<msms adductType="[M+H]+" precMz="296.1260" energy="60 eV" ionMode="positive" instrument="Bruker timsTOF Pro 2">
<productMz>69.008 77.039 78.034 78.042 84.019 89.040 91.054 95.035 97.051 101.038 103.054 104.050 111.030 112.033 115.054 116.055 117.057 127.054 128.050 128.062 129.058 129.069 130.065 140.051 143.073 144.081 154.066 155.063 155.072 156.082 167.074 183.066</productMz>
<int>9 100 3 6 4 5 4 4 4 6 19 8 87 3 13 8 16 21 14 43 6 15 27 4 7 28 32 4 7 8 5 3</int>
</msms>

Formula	C14H13N7O
Smiles	O=C(Nc1nnc[nH]1)c1nnn(-c2ccccc2)c1C1CC1
